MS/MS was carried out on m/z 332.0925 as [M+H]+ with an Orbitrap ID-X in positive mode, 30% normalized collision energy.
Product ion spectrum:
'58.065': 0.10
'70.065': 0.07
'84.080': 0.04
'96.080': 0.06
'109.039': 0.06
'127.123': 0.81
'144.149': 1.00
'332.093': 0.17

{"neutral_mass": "331.0854", "precursor_ion": "C14H20Cl2N3O2+", "fragments": "144.149 C7H18N3+; 127.123 C7H15N2+; 58.065 C3H8N+", "formula": "C14H19Cl2N3O2", "rdbe": "6", "groups": "amide; phenol; tertiary amine; benzene ring; piperazine; aryl chloride", "smiles": "CN1CCN(C)C(CNC(=O)c2c(O)cc(Cl)cc2Cl)C1"}
